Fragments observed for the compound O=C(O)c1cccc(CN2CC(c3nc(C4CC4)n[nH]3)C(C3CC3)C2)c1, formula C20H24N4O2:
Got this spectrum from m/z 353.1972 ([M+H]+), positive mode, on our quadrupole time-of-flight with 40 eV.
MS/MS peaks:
119.0498/12%;135.0448/100%;148.0879/15%
189.1146/17%;190.1348/41%;217.1454/10%
351.1814/9%;353.1980/15%
CCS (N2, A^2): 187.0
